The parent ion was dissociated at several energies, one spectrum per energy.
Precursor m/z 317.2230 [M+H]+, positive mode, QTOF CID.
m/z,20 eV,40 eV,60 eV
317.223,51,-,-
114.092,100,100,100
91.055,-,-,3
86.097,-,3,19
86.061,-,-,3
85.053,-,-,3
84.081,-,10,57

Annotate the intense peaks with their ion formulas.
114.092 C6H12NO+, 86.097 C5H12N+, 84.081 C5H10N+
Formula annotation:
C19H28N2O2
Give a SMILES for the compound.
C1CCC1(CNC(=O)C1COCCN1CC)Cc1ccccc1
